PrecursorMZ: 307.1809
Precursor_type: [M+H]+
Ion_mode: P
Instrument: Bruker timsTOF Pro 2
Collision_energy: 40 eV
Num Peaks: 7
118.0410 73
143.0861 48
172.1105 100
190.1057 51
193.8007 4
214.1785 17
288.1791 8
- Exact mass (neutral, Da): 306.1744
- Write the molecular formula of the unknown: C17H23FN2O2
- Which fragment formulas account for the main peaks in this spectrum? 288.1791 C17H24N2O2+, 172.1105 C12H14N+, 118.0410 C8H6O+
- Structure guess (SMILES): O=C(c1ccc(CN2CCCC2)cc1)N1CC(F)CC1CO
